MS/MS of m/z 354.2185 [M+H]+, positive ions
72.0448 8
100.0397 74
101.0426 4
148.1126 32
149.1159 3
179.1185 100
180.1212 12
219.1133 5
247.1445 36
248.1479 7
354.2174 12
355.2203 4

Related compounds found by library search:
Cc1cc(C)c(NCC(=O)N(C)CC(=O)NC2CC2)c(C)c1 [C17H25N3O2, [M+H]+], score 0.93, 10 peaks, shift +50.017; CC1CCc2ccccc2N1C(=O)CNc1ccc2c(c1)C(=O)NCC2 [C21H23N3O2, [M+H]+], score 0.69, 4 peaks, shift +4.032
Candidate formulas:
C18H28FN3O3 (-0.7 ppm), C21H27N3O2 (+2.5 ppm), C11H25F2N9O2 (+3.7 ppm), C16H27F4N3O (+6.2 ppm), C14H24FN9O (+6.9 ppm); 30 CHNOPSFCl formulas within 10 ppm
State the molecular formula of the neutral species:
C21H27N3O2
Give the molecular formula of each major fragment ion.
247.1445 C14H19N2O2+; 179.1185 C10H15N2O+; 148.1126 C10H14N+; 100.0397 C4H6NO2+; 72.0448 C3H6NO+
The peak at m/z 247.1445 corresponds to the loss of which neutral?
C7H9N
RDBE:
10
Deduced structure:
Cc1ccc(NC(=O)CN(C)C(=O)CNc2ccccc2C(C)C)cc1
Which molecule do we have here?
N-methyl-N-{[(4-methylphenyl)carbamoyl]methyl}-2-{[2-(propan-2-yl)phenyl]amino}acetamide
Instrument:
Bruker timsTOF Pro 2
CE:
20 eV
CCS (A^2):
191.6
